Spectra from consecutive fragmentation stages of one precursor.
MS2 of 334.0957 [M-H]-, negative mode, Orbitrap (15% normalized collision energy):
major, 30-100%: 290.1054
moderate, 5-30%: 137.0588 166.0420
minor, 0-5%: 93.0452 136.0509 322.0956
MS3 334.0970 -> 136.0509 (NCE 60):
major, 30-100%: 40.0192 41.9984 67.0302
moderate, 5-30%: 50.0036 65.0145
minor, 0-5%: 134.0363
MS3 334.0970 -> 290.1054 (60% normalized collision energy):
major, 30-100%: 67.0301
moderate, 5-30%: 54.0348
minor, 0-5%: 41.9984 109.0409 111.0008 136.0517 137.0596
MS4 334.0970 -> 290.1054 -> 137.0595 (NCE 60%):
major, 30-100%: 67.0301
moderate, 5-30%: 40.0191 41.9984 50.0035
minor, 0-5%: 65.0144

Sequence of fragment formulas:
C16H17ClN3O3- -(C10H11ClO2)-> C6H6N3O-
C16H17ClN3O3- -(CO2)-> C15H17ClN3O- -(C9H10Cl)-> C6H7N3O-
1. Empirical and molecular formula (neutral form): C16H18ClN3O3
2. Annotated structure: CCC(NC(=O)C(C)n1cccn1)(C(=O)O)c1ccc(Cl)cc1
